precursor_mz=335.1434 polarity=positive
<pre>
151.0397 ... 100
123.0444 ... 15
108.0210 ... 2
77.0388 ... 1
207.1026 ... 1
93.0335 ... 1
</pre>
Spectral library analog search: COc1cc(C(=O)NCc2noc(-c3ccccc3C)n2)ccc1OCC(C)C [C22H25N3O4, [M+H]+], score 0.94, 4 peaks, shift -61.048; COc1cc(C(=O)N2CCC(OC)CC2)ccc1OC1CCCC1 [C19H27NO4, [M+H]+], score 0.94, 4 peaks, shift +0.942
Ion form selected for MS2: [M+H]+
Monoisotopic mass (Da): 334.1351
Based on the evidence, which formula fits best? C17H22N2O3S
Which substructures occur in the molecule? amide, methoxy, benzene ring, thiazole
Propose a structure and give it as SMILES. COc1cc(C(=O)NCc2nc(C)cs2)ccc1OCC(C)C
MS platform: Bruker timsTOF Pro 2
Which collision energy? 40 eV
CCS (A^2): 189.3
